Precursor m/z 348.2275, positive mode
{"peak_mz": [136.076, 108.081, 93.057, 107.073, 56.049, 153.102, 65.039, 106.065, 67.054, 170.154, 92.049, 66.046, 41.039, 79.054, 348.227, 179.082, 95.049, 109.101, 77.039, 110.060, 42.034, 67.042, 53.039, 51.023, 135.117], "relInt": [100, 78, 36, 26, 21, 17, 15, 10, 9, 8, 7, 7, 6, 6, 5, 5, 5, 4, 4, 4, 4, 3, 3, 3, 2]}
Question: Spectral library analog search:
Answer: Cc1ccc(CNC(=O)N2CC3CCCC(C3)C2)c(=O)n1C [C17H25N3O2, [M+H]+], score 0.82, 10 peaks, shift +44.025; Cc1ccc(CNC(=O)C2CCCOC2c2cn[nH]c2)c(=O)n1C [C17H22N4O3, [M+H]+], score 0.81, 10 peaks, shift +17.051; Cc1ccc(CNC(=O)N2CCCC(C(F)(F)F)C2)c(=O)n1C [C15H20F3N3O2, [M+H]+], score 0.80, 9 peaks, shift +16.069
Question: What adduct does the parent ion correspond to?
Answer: [M+H]+
Question: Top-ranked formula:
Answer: C19H29N3O3
Question: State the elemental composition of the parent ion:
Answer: C19H30N3O3+
Question: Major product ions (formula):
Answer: 136.076 C8H10NO+, 108.081 C7H10N+, 107.073 C7H9N+, 93.057 C6H7N+, 56.049 C3H6N+
Question: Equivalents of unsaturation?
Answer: 7
Question: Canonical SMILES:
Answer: Cc1ccc(CNC(=O)NC2CCC3(CCOCC3)CC2)c(=O)n1C
Question: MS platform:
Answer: Orbitrap ID-X, MSn scans merged into one pseudo-MS2
Question: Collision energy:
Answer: merged NCE 15/20/30/40/60
